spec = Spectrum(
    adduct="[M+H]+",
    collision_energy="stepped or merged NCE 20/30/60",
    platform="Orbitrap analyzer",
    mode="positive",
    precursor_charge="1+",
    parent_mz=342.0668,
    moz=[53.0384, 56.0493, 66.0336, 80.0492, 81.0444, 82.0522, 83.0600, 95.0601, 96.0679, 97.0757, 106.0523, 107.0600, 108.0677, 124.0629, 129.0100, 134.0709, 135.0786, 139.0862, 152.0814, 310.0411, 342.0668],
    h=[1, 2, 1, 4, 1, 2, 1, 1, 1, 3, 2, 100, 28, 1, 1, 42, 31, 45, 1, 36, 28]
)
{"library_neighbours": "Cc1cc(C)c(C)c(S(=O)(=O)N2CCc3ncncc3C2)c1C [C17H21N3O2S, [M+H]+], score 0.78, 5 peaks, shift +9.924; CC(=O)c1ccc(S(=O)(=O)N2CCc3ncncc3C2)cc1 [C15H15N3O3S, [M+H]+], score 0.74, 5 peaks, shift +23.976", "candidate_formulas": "C8H17ClN7O2PS (+1.4 ppm), C14H16ClN3O3S (-1.7 ppm), C14H13ClF5NO (-3.1 ppm), C9H19ClF3N3OS2 (-4.4 ppm); 56 CHNOPSFCl formulas within 5 ppm", "formula": "C14H16ClN3O3S", "fragments": "139.0862 C7H11N2O+; 134.0709 C7H8N3+; 107.0600 C6H7N2+", "groups": "methoxy; sulfonamide; benzene ring; imidazole; aryl chloride", "smiles": "COC1(c2nccn2C)CN(S(=O)(=O)c2cccc(Cl)c2)C1"}
